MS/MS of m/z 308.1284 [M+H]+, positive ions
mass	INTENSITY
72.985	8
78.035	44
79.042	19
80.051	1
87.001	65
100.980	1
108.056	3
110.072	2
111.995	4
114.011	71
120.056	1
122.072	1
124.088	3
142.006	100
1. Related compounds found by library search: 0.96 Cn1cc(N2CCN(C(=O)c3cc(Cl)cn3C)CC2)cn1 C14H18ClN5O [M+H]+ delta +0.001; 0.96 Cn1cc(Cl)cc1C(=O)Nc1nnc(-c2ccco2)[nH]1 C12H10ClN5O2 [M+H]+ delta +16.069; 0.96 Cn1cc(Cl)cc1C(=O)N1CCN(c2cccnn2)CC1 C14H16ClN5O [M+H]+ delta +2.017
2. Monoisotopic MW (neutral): 307.1200
3. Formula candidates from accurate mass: C14H18ClN5O (+3.7 ppm), C14H17F4NO2 (+5.2 ppm), C15H13N7O (+9.7 ppm); 36 CHNOPSFCl formulas within 10 ppm
4. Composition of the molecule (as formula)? C14H18ClN5O
5. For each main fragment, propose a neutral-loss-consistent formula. 142.006 C6H5ClNO+, 124.088 C6H10N3+, 114.011 C5H5ClN+, 111.995 C5H3ClN+, 79.042 C5H5N+, 78.035 C5H4N+
6. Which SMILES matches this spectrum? Cc1cc(N2CCN(C(=O)c3cc(Cl)cn3C)CC2)n[nH]1
7. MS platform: Bruker timsTOF Pro 2
8. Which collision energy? 60 eV
9. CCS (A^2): 172.1
